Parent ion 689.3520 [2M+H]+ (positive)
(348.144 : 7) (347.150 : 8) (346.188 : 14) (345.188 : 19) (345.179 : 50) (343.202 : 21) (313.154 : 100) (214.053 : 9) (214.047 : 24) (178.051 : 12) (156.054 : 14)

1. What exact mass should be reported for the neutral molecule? 344.1736
2. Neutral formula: C19H24N2O4
3. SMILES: CCC(CC)(CNC(=O)c1cccc(NC(=O)c2ccco2)c1)OC
4. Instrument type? Bruker timsTOF Pro 2
5. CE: stepped 20/40/60 eV
6. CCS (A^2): 252.1
